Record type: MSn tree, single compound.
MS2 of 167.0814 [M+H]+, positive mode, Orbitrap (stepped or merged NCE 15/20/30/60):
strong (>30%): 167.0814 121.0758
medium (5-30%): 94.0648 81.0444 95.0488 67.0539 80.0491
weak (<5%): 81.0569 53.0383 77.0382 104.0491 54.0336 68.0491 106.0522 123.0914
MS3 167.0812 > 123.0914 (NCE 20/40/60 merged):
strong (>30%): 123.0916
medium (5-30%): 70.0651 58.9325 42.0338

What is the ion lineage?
C8H11N2O2+ -(CO2)-> C7H11N2+
{"formula": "C8H10N2O2", "smiles": "O=C(O)C1CCc2cn[nH]c2C1"}
